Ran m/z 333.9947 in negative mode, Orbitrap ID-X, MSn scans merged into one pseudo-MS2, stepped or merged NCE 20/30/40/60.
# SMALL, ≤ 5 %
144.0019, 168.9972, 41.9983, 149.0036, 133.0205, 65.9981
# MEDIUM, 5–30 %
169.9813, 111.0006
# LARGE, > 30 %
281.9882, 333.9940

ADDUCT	[M-H]-
NEUTRAL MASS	335.0028
FORMULA	C15H8Cl2FN3O
FRAGMENTS	168.9972 C7H3ClFN2-, 144.0019 C6H4ClFN-, 111.0006 C6H4Cl-
NAME	SC99
SMILES	N#CC(=NNc1ccc(F)c(Cl)c1)C(=O)c1ccc(Cl)cc1
